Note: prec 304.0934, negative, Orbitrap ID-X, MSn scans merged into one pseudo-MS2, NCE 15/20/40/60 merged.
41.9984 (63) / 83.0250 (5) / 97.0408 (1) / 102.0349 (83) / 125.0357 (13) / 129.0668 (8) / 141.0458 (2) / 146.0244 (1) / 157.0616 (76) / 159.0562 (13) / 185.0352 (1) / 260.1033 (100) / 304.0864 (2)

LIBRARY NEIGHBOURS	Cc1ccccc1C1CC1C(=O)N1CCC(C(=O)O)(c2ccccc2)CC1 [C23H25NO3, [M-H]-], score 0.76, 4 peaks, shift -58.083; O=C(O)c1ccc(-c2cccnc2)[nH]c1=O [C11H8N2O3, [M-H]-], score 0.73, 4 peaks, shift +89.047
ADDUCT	[M-H]-
NEUTRAL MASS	305.1012
CANDIDATE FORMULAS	C11H19ClF3NO3 (+0.4 ppm), C14H15N3O5 (-1.6 ppm), C7H18ClF2N7S (+1.9 ppm), C13H21FNO2PS (-2.6 ppm), C15H16FN3OS (+2.8 ppm); 20 CHNOPSFCl formulas within 5 ppm
FORMULA	C14H15N3O5
FRAGMENTS	260.1033 C13H14N3O3-, 159.0562 C9H7N2O-, 41.9984 CNO-
SMILES	COCCNC(=O)Cn1nc(C(=O)O)c2ccccc2c1=O
